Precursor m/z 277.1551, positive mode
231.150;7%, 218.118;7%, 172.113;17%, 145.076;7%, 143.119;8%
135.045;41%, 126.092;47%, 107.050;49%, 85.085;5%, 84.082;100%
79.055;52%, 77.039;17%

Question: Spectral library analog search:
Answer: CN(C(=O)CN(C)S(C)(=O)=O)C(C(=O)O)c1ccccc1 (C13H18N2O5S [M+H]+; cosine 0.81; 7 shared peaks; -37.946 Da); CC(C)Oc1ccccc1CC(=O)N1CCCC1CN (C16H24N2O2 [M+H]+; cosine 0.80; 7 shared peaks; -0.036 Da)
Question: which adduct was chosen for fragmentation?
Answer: [M+H]+
Question: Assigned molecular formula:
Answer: C15H20N2O3
Question: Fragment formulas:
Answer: 135.045 C8H7O2+; 126.092 C7H12NO+; 107.050 C7H7O+; 84.082 C5H10N+; 79.055 C6H7+
Question: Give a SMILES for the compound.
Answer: CC(=O)NC1CCCN(C(C(=O)O)c2ccccc2)C1
Question: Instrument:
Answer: Bruker timsTOF Pro 2
Question: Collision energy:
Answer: 40 eV
Question: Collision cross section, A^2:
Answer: 161.9
